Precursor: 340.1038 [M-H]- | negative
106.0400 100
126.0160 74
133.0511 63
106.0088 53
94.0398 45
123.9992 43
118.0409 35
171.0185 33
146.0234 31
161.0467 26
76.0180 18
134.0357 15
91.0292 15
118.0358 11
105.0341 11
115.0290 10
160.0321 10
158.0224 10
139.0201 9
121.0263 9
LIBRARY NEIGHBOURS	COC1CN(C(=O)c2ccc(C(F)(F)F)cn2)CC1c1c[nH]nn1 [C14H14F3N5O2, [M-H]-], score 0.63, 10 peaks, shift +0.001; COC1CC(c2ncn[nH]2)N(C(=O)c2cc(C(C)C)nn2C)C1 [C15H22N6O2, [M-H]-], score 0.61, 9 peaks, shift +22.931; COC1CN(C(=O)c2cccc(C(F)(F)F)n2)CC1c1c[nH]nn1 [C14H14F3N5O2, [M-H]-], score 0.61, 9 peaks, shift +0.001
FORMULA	C14H14F3N5O2
FRAGMENTS	171.0185 C7H2F3N2-; 146.0234 C6H3F3N-; 133.0511 C6H5N4-; 126.0160 C6H2F2N-; 118.0409 C6H4N3-; 106.0400 C5H4N3-; 106.0088 C6HFN-; 94.0398 C4H4N3-
SMILES	COC1CC(c2ncn[nH]2)N(C(=O)c2ccc(C(F)(F)F)cn2)C1
INSTRUMENT	Bruker timsTOF Pro 2
COLLISION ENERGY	60 eV
CCS	182.2
